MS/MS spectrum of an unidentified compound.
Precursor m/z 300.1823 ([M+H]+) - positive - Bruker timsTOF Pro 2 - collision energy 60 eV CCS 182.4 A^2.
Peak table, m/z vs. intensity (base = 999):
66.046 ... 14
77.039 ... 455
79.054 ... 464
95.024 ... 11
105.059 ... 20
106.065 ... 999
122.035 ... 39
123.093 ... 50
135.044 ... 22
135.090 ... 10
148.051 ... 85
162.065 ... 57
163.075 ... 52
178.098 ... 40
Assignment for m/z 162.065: C8H8N3O+. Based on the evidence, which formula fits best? C16H21N5O. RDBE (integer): 9. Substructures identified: urea, pyridine, pyrimidine. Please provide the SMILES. Cc1cccc(CNC(=O)Nc2cnc(C(C)(C)C)nc2)n1.
